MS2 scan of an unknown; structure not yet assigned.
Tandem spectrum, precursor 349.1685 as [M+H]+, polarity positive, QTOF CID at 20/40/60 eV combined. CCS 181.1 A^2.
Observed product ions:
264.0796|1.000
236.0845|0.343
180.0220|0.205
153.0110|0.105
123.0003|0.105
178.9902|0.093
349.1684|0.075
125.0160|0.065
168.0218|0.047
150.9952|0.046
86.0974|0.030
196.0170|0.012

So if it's [M+H]+, the molecule itself is 349.1685 - 1.0073 = 348.1612 Da.
Accurate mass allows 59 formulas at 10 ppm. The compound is C19H25ClN2O2 (+2.2 ppm, 8 rings plus double bonds).
Working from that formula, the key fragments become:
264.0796 C14H15ClNO2+, loss of piperidine (C5H11N)
236.0845 C13H15ClNO+, loss of C6H11NO
180.0220 C9H7ClNO+, loss of C10H19NO
178.9902 C9H4ClO2+, loss of C10H22N2
153.0110 C8H6ClO+, loss of C11H20N2O
125.0160 C7H6Cl+, loss of C12H20N2O2; chlorobenzyl
123.0003 C7H4Cl+, loss of C12H22N2O2
Explained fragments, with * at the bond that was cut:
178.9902 *C(=O)Cc1c(Cl)cccc1C(*)=O
125.0160 *Cc1c(*)cccc1Cl
123.0003 *Cc1c(*)cccc1Cl
Final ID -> O=C(Cc1c(Cl)cccc1C(=O)N1CCCCC1)N1CCCCC1 | C19H25ClN2O2
